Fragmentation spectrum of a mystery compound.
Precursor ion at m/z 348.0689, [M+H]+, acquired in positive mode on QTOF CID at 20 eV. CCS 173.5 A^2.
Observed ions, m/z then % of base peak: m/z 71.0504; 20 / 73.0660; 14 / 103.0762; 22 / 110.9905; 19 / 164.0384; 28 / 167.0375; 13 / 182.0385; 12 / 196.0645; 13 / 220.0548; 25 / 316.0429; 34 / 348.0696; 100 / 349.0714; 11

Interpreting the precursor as [M+H]+ gives M = 348.0689 - 1.0073, i.e. 347.0616 Da.
Mass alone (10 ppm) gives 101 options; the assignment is C12H17N3O5S2, error +1.9 ppm, RDBE 6.
Can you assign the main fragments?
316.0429 C11H14N3O4S2+, loss of methanol (CH4O)
164.0384 C5H10NO3S+, loss of C7H8N2O2S
103.0762 C5H11O2+, loss of C7H7N3O3S2
73.0660 C4H9O+, loss of C8H9N3O4S2
71.0504 C4H7O+, loss of C8H11N3O4S2
Record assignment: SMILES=c1(-c2cccs2)nc(CNS(=O)(=O)C(COC)COC)no1; formula=C12H17N3O5S2
